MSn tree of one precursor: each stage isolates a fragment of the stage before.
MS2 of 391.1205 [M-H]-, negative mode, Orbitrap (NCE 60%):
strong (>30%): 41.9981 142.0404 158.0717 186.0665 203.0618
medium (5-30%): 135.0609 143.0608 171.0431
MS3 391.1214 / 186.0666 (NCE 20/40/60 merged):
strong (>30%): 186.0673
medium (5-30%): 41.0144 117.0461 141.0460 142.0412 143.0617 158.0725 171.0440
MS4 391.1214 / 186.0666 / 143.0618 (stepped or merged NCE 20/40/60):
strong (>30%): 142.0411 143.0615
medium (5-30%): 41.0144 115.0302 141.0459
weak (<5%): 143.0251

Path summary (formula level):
C21H16FN4O3-, minus C11H8FNO2 gives C10H8N3O-, minus CHNO gives C9H7N2-
- State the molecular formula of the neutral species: C21H17FN4O3
- Annotated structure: CC1(c2cccc(-c3noc(C4CC4c4ccc(F)cc4)n3)c2)NC(=O)NC1=O
